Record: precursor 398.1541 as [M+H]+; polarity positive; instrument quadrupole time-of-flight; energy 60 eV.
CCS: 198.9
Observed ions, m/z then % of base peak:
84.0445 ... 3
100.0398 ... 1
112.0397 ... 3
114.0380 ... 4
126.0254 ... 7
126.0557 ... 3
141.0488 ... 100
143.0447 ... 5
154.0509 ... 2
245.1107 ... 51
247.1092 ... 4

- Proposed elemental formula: C21H23N3O3S
- Propose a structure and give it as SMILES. CN(C(=O)CCN1C(=O)CCC1=O)c1nc2c(s1)CC(c1ccccc1)CC2
